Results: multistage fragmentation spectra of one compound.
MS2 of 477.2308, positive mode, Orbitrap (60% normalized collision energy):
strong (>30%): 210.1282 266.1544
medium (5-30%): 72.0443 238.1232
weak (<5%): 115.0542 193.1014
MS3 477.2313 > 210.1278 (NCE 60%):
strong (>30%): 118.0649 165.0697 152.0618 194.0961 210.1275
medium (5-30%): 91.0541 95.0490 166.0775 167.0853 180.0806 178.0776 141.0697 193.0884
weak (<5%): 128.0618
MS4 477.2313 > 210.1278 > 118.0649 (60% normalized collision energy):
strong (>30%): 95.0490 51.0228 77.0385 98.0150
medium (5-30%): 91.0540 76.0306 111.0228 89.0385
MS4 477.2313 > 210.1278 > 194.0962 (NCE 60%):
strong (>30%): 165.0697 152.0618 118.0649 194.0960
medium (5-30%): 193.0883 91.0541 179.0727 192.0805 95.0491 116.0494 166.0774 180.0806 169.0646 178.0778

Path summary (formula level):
C29H34ClN2O2+ -(C14H18ClNO2)-> C15H16N+ -(CH4)-> C14H12N+
ADDUCT	[M+H]+
FORMULA	C29H33ClN2O2
SMILES	CN(C)C(=O)C(CCN1CCC(O)(c2ccc(Cl)cc2)CC1)(c1ccccc1)c1ccccc1
NAME	loperamide
